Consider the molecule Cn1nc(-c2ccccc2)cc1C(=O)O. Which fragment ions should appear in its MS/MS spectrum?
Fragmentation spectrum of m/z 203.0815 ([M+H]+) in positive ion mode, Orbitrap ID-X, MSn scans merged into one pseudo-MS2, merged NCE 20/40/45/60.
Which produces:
strong (>30%): 91.0541 117.0572 203.0813 [C11H11N2O2+]
medium (5-30%): 42.0338 65.0385 89.0385 90.0463 95.0490 116.0493 118.0650 159.0915 [C10H11N2+]
weak (<5%): 132.0806
